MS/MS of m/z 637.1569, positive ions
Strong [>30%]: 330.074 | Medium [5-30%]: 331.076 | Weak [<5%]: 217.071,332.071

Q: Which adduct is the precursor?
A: [2M+Na]+
Q: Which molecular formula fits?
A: C13H14ClN5O2
Q: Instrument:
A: Bruker timsTOF Pro 2
Q: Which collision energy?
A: 40 eV
Q: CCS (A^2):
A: 230.0
